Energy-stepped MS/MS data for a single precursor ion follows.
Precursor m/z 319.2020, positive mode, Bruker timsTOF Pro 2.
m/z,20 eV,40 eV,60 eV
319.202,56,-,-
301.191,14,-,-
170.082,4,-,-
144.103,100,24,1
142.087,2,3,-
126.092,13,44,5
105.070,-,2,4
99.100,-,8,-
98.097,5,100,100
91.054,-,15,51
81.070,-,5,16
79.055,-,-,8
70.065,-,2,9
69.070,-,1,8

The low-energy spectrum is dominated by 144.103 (C7H14NO2+), the high-energy spectrum by 98.097 (C6H12N+).
adduct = [M+H]+
fragments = 301.191 C18H25N2O2+; 144.103 C7H14NO2+; 126.092 C7H12NO+; 98.097 C6H12N+; 91.054 C7H7+; 81.070 C6H9+
formula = C18H26N2O3
smiles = CC1CC(C(=O)O)CN(C(=O)NCC(C)(C)c2ccccc2)C1
